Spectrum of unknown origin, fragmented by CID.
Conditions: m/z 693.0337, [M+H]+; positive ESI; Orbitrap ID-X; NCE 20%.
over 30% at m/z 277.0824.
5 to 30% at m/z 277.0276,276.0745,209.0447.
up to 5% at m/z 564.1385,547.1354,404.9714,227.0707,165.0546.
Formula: C28H24N2O11S4
Class: Diphenylethers
Smiles: COc1ccc(C(=O)OC2C=COC=C3C2N2C(=O)C4(OC)SSSSC2(C(=O)N4C)C3O)cc1Oc1cc(C=O)ccc1O
